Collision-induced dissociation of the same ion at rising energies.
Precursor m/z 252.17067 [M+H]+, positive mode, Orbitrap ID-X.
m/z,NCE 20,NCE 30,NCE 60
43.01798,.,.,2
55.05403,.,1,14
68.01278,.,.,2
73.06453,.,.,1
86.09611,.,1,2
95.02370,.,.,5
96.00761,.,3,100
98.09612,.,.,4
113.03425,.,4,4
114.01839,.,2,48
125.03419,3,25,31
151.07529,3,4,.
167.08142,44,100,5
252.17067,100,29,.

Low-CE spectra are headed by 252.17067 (C13H22N3O2+); high-CE spectra are headed by 96.00761 (C4H2NO2+).
{"fragments": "167.08142 C8H11N2O2+; 125.03419 C5H5N2O2+; 96.00761 C4H2NO2+; 55.05403 C4H7+", "formula": "C13H21N3O2", "smiles": "CC(CNC(=O)c1cocn1)CN1CCCCC1"}
